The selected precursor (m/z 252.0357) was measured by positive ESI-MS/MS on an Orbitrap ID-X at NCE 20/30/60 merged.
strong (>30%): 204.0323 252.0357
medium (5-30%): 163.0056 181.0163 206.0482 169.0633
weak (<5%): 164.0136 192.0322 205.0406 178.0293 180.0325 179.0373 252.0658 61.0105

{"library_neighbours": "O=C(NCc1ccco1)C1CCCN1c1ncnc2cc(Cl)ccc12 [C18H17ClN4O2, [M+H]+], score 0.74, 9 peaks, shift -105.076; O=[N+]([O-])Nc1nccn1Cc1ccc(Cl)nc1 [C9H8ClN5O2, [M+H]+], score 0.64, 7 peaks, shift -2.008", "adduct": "[M+H-H2O]+", "neutral_mass": "269.0390", "candidate_formulas": "C11H12ClN3OS (+0.1 ppm), C10H12N3O2PS (+0.8 ppm), C14H5F2N3O (-4.0 ppm), C8H10ClF2N3O3 (+4.1 ppm), C7H10F2N3O4P (+4.8 ppm); 16 CHNOPSFCl formulas within 5 ppm", "formula": "C11H12ClN3OS", "precursor_ion": "C11H11ClN3S+", "smiles": "C[S+]([O-])CCNc1ccc2cc(Cl)cnc2n1"}
